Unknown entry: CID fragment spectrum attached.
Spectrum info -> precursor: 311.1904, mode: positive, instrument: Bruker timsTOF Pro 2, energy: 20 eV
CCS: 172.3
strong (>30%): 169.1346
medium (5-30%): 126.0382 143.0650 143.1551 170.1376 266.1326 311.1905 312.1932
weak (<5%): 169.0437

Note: [M+H]+ assumed; M = 311.1904 - 1.0073 = 310.1831 Da.
Elemental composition C15H26N4OS (+1.3 ppm, RDBE 5), picked from 20 formulas within 10 ppm.
Key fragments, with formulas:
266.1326 C13H20N3OS+, loss of dimethylamine or ethylamine (C2H7N)
169.1346 C9H17N2O+, loss of C6H10N2S
143.1551 C8H19N2+, loss of C7H8N2OS
143.0650 C6H11N2S+, loss of C9H16N2O
126.0382 C6H8NS+, loss of C9H19N3O
Which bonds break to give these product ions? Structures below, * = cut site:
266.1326 *C1(CNC(=O)NC(C)c2nc(C)cs2)CCCC1
169.1346 *C(=O)NCC1(N(C)C)CCCC1
143.1551 *NCC1(N(C)C)CCCC1
143.0650 *NC(C)c1nc(C)cs1
Name: 3-{[1-(dimethylamino)cyclopentyl]methyl}-1-[1-(4-methyl-1,3-thiazol-2-yl)ethyl]urea; Formula: C15H26N4OS; SMILES: Cc1csc(C(C)NC(=O)NCC2(N(C)C)CCCC2)n1
